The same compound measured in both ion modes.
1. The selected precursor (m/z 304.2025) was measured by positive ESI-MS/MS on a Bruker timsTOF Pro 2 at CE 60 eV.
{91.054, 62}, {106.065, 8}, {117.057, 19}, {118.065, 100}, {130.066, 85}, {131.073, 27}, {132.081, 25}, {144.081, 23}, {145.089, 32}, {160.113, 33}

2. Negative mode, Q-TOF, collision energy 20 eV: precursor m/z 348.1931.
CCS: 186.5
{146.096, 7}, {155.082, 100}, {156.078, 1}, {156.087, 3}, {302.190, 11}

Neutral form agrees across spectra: 303.1952 from 304.2025 as [M+H]+; 303.1949 from 348.1931 as [M+HCOO]-.
1. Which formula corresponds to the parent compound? C17H25N3O2
2. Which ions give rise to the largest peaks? from the [M+H]+ precursor, 160.113 C11H14N+, 145.089 C10H11N+, 130.066 C9H8N+, 118.065 C8H8N+, 91.054 C7H7+
3. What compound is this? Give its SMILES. CCNC(=O)CNC(=O)CCN1c2ccccc2CCC1C
